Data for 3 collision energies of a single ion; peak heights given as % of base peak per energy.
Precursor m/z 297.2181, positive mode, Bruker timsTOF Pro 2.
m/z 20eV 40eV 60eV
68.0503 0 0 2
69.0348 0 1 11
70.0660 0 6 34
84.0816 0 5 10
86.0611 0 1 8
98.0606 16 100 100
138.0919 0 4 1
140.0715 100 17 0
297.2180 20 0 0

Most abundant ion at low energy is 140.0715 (C7H10NO2+); at high energy it is 98.0606 (C5H8NO+).
1. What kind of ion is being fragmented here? [M+H]+
2. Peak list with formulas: 140.0715 C7H10NO2+, 98.0606 C5H8NO+, 70.0660 C4H8N+, 69.0348 C4H5O+
3. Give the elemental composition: C16H28N2O3
4. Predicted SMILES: CC(C)COC1CCN(C(=O)CCN2CCCC2=O)CC1
